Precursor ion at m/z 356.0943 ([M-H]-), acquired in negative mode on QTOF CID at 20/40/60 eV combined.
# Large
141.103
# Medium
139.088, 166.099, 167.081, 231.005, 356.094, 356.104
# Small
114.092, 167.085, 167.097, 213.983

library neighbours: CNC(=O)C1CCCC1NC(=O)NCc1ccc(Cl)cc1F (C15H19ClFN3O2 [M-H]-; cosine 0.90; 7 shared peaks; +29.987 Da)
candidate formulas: C16H21Cl2N3O2 (+1.4 ppm), C14H25ClFNO2S2 (+4.6 ppm), C20H17F2NOS (+4.7 ppm), C11H17F2N3O8 (+9.0 ppm); 99 CHNOPSFCl formulas within 10 ppm
formula: C16H21Cl2N3O2
precursor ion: C16H20Cl2N3O2-
fragments: 167.081 C8H11N2O2-, 166.099 C8H12N3O-, 141.103 C7H13N2O-, 139.088 C7H11N2O-, 114.092 C6H12NO-
smiles: CNC(=O)C1CCCC1NC(=O)NC(C)c1ccc(Cl)cc1Cl
